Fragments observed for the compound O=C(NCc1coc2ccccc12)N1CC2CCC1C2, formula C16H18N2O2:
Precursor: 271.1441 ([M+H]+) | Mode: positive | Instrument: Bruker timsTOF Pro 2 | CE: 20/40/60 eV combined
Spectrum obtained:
Strong (over 30%): [124.0760 [C7H10NO+] / 131.0496 [C9H7O+]]
Medium (5 to 30%): [77.0387 [C6H5+] / 79.0545 [C6H7+] / 80.0499 [C5H6N+] / 81.0701 [C6H9+] / 103.0545 [C8H7+] / 153.1026 [C8H13N2O+] / 271.1446 [C16H19N2O2+]]
Weak (up to 5%): [96.0809 [C6H10N+]]
